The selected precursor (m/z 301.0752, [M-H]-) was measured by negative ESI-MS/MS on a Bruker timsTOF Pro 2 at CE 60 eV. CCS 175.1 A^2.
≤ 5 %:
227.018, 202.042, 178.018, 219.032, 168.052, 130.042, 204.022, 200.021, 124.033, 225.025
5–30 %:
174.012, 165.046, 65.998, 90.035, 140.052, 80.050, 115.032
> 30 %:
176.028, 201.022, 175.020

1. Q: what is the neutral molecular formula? C16H15ClN2O2
2. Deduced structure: O=C(c1cc(-c2ccc(Cl)cc2)c[nH]1)N1CCC12COC2
3. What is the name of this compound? 1-[4-(4-chlorophenyl)-1H-pyrrole-2-carbonyl]-6-oxa-1-azaspiro[3.3]heptane
